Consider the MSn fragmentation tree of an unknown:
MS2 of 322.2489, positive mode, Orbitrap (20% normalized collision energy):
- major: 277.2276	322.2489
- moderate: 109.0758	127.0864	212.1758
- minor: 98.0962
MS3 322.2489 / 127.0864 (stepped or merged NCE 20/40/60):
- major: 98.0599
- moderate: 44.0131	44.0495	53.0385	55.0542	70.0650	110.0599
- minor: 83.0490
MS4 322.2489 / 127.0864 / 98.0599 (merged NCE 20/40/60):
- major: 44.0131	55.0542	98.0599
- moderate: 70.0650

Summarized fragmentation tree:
C18H32N3O2+, minus C12H21NO gives C6H11N2O+, minus CH3N gives C5H8NO+
ADDUCT: [M+H]+
FORMULA: C18H31N3O2
SMILES: NC(=O)C1(N2CCCCC2)CCN(C(=O)C2CCCCC2)CC1
NAME: 1'-(cyclohexylcarbonyl)-1,4'-bipiperidine-4'-carboxamide
